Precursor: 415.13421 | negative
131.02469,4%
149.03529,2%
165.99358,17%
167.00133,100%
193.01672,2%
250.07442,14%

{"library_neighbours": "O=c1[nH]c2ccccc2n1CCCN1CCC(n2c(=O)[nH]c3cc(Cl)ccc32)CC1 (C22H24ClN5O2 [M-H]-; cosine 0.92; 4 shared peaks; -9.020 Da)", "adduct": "[M-H]-", "formula": "C21H22ClFN4O2", "precursor_ion": "C21H21ClFN4O2-", "fragments": "250.07442 C12H13ClN3O-; 165.99358 C7H3ClN2O-; 131.02469 C7H3N2O-", "rdbe": "12", "class": "Benzoic acids and derivatives", "smiles": "O=C(NCCN1CCC(n2c(=O)[nH]c3cc(Cl)ccc32)CC1)c1ccc(F)cc1", "name": "Halopemide", "instrument": "Orbitrap ID-X", "collision_energy": "60% (normalized)"}
